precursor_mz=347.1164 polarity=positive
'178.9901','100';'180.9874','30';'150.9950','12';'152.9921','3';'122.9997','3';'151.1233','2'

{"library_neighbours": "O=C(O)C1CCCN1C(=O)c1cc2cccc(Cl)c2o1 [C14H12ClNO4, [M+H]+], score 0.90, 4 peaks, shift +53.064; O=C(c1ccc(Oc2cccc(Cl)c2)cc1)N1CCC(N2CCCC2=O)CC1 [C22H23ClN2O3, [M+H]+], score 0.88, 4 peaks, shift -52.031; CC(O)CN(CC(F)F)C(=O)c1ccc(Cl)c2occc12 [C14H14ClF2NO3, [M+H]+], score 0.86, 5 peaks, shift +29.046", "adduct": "[M+H]+", "formula": "C18H19ClN2O3", "groups": "amide, lactam, benzene ring, piperidine, furan, aryl chloride", "smiles": "O=C(c1ccc(Cl)c2occc12)N1CCCC(N2CCCC2=O)C1", "instrument": "Bruker timsTOF Pro 2", "collision_energy": "40 eV", "ccs": "177.6"}
